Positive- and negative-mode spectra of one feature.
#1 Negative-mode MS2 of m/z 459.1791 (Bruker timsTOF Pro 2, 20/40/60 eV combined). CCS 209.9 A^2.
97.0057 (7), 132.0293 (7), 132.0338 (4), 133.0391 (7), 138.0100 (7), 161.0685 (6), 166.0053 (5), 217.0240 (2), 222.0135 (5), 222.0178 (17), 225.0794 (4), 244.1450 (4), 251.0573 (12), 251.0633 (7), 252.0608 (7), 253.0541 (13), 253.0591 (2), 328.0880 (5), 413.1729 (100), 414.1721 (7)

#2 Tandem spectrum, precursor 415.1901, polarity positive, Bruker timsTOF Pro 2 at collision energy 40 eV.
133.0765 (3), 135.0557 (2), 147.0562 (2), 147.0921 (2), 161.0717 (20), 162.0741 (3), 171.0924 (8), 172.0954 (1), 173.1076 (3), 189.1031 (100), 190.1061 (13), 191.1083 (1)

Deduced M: 414.1809 from 459.1791 as [M+HCOO]-; 414.1828 from 415.1901 as [M+H]+.
{"formula": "C22H27ClN4O2", "fragments": "from the [M+HCOO]- precursor, 413.1729 C22H26ClN4O2-; 244.1450 C14H18N3O-; 166.0053 C8H5ClNO-; 138.0100 C7H5ClN-; 133.0391 C7H5N2O-", "smiles": "CCN(CC(=O)NCc1ccc(Cl)cc1)C(=O)c1cccnc1N1CCCCC1"}
